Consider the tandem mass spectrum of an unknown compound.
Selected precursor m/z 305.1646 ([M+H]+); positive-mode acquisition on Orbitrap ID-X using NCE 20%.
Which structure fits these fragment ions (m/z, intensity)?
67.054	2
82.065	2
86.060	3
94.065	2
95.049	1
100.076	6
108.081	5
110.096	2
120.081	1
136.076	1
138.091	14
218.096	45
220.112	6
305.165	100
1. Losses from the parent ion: C4H9NO (morpholine) to 218.096
2. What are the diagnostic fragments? 100.076 = methylene-morpholinium
3. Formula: C20H20N2O
4. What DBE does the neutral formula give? 12
5. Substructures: tertiary amine; benzene ring; indole; morpholine; alkyne
6. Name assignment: 4-(4-carbazol-9-ylbut-2-ynyl)morpholine
7. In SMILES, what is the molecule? C(#CCn1c2ccccc2c2ccccc21)CN1CCOCC1
